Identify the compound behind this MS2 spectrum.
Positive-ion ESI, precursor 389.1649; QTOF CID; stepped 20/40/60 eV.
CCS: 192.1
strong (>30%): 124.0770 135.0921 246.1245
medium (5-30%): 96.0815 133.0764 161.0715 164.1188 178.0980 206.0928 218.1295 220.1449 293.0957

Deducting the [M+H]+ adduct from the precursor gives 389.1649 - 1.0073 = 388.1576 Da.
Candidates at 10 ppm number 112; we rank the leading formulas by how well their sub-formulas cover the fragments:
C12H24N10OS2 +0.1 ppm, 100%
C19H21F5N2O +0.6 ppm, 100%
C19H24N4O3S +1.8 ppm, 100%
Fragment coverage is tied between C19H24N4O3S and C12H24N10OS2; the assignment is C19H24N4O3S (+1.8 ppm, RDBE 10).
Top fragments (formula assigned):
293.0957 C14H17N2O3S+, loss of C5H8N2
246.1245 C13H16N3O2+, loss of C6H9NOS
220.1449 C12H18N3O+, loss of C7H7NO2S
206.0928 C10H12N3O2+, loss of C9H13NOS
161.0715 C9H9N2O+, loss of C10H16N2O2S
135.0921 C8H11N2+, loss of C11H14N2O3S
124.0770 C7H10NO+, loss of C12H15N3O2S
Observed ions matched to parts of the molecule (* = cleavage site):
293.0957 *C1C(C(=O)NC(CO)c2ccsc2)CC(=O)N1C1CC1
246.1245 *C(=O)C1CC(=O)N(C2CC2)C1c1cnn(C)c1C
220.1449 *C1CC(=O)N(C2CC2)C1c1cnn(C)c1C
206.0928 *C(=O)C1CC(=O)N(*)C1c1cnn(C)c1C
The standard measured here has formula C19H24N4O3S and structure Cc1c(C2C(C(=O)NC(CO)c3ccsc3)CC(=O)N2C2CC2)cnn1C.
